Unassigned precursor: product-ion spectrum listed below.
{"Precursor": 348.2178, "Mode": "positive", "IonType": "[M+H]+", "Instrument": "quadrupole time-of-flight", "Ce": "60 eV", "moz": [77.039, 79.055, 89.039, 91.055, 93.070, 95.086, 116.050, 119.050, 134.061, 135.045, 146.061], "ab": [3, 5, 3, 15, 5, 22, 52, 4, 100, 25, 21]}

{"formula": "C20H29NO4", "smiles": "N(CC1CCCC(O)C1)C(=O)c1ccccc1COC1CCOCC1", "name": "N-[(3-hydroxycyclohexyl)methyl]-2-[(oxan-4-yloxy)methyl]benzamide"}
